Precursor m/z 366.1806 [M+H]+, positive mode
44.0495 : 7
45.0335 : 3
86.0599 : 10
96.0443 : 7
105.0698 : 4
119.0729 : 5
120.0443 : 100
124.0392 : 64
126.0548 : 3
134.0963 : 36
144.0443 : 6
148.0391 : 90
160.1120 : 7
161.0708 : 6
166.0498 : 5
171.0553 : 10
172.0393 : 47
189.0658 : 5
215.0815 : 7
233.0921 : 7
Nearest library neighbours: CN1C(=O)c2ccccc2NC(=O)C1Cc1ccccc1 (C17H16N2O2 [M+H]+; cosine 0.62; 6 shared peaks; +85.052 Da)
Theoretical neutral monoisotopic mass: 365.1739
Molecular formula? C21H23N3O3
Give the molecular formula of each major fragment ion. 233.0921 C12H13N2O3+; 172.0393 C10H6NO2+; 171.0553 C10H7N2O+; 148.0391 C8H6NO2+; 134.0963 C9H12N+; 124.0392 C6H6NO2+; 120.0443 C7H6NO+; 86.0599 C4H8NO+
Functional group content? amide, lactam, tertiary amine, benzene ring, piperazine
Record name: 2-[2-(4-methyl-2-phenylpiperazin-1-yl)-2-oxoethyl]-3,4-dihydro-2H-1,4-benzoxazin-3-one
Candidate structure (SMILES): CN1CCN(C(=O)CC2Oc3ccccc3NC2=O)C(c2ccccc2)C1
Instrument: Orbitrap ID-X
Which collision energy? 60% (normalized)
